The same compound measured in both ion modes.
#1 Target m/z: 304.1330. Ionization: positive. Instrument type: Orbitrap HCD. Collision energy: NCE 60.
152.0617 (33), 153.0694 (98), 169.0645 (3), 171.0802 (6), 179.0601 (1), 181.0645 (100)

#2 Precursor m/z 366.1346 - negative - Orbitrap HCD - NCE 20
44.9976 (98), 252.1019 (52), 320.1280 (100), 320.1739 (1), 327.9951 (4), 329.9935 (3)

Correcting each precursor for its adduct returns 321.1363 from 304.1330 as [M+H-H2O]+; 321.1364 from 366.1346 as [M+HCOO]-.
{"formula": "C20H19NO3", "fragments": "from the [M+H-H2O]+ precursor, 181.0645 C13H9O+, 153.0694 C12H9+, 152.0617 C12H8+", "smiles": "c1(-c2ccc(C(=O)NCC(C)(O)c3ccco3)cc2)ccccc1"}
